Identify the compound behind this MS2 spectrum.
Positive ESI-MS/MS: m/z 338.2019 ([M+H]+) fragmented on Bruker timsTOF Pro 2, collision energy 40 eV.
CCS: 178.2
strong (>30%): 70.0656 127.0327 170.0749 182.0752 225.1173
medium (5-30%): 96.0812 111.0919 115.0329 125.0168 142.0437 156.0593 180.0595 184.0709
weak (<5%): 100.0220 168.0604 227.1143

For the [M+H]+ case the neutral comes to 338.2019 - 1.0073 = 337.1946 Da.
Formula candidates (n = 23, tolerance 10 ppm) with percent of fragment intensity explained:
C16H27N5OS +2.9 ppm, 97%
C15H29ClFN3O2 +4.1 ppm, 93%
C14H29FN3O3P +4.6 ppm, 95%
C13H25F2N5O3 +6.2 ppm, 86%
C16H24FN5O2 +9.6 ppm, 83%
Tied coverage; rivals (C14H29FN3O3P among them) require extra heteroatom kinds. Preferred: C16H27N5OS, +2.9 ppm, RDBE 6.
Working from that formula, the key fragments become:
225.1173 C10H17N4S+, loss of C6H11NO
182.0752 C8H12N3S+, loss of C8H16N2O
180.0595 C8H10N3S+, loss of C8H18N2O
170.0749 C7H12N3S+, loss of C9H16N2O
156.0593 C6H10N3S+, loss of C10H18N2O
127.0327 C5H7N2S+, loss of C11H21N3O
70.0656 C4H8N+, loss of C12H20N4OS
Record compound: N-(cyclopropylmethyl)-2-[4-(3-ethyl-1,2,4-thiadiazol-5-yl)-1,4-diazepan-1-yl]-N-methylacetamide [C16H27N5OS] CCc1nsc(N2CCCN(CC(=O)N(C)CC3CC3)CC2)n1
